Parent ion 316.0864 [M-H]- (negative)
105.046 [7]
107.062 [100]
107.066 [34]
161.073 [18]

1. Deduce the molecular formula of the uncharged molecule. C16H16ClN3O2
2. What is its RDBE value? 10
3. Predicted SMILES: Cc1ccc(NC(=O)CCNC(=O)c2ccccc2Cl)nc1
4. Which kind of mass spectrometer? Bruker timsTOF Pro 2
5. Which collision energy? 40 eV
6. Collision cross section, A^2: 175.3
